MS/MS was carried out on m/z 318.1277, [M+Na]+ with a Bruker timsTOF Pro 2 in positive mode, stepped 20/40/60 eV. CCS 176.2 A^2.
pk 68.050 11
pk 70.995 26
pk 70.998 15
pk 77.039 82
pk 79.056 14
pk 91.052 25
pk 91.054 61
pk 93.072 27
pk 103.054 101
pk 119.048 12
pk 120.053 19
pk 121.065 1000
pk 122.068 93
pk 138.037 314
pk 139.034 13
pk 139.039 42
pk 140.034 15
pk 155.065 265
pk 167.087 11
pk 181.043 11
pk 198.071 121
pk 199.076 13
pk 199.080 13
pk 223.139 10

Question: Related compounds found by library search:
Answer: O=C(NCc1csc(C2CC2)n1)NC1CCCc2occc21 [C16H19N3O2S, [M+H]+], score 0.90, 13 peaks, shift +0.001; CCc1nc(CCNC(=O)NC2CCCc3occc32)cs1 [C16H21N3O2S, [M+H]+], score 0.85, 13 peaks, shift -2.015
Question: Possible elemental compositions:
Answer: C13H20F3NO3 (-3.6 ppm), C19H18FNO (+4.2 ppm), C11H22FN3O3S (+6.4 ppm), C8H18FN7O4 (-6.6 ppm), C10H22ClN5O3 (-8.9 ppm); 22 CHNOPSFCl formulas within 10 ppm
Question: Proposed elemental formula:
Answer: C13H20F3NO3
Question: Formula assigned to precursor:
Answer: C13H20F3NNaO3+
Question: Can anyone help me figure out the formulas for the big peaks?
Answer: 121.065 C8H9O+; 103.054 C8H7+; 77.039 C6H5+
Question: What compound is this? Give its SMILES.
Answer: COC(=O)C1CCCCCC1NC(=O)CCC(F)(F)F
